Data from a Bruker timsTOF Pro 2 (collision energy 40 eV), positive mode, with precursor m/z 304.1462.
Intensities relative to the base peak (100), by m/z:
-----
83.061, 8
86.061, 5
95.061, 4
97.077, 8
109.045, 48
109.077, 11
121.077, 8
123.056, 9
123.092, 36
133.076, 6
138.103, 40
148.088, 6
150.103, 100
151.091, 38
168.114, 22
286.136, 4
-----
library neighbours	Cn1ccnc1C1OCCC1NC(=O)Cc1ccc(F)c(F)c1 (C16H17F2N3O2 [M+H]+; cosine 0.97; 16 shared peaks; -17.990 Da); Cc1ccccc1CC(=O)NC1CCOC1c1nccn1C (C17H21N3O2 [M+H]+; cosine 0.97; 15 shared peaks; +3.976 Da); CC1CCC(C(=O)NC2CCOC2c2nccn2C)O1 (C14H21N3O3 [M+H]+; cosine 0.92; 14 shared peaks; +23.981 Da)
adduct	[M+H]+
neutral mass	303.1383
candidate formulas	C9H18FN9S (-0.2 ppm), C16H18FN3O2 (+2.0 ppm), C14H23FNO3P (-3.4 ppm), C13H22ClF4N (+4.1 ppm), C9H23FN3O5P (+9.9 ppm); 28 CHNOPSFCl formulas within 10 ppm
formula	C16H18FN3O2
rdbe	9
smiles	Cn1ccnc1C1OCCC1NC(=O)Cc1ccc(F)cc1
name	2-(4-fluorophenyl)-N-[(2S,3S)-2-(1-methyl-1H-imidazol-2-yl)oxolan-3-yl]acetamide
